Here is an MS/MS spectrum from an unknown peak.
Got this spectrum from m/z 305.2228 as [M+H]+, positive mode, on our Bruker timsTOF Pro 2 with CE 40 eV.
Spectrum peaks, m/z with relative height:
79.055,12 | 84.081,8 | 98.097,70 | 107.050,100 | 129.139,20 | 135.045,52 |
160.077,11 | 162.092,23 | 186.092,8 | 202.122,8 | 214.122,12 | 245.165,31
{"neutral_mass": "304.2151", "diagnostic_ions": "84.081 = tetrahydropyridinium (piperidine type)", "formula": "C18H28N2O2", "groups": "amide; secondary amine; benzene ring; piperidine", "smiles": "CNCC1CCCN(C(=O)Cc2ccccc2OC(C)C)C1"}
